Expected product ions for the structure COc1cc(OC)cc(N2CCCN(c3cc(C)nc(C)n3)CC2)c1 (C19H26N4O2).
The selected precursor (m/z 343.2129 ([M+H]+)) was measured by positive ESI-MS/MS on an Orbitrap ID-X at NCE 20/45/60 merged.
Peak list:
84.0804   5; 107.0601   4;
109.0757   12; 111.0913   3;
112.0991   3; 123.0914   7;
136.0866   23; 137.0944   3;
150.1022   24; 152.1179   3;
164.1179   42; 166.0861   11;
192.1016   6; 194.1172   16;
258.1157   14; 343.2126   100
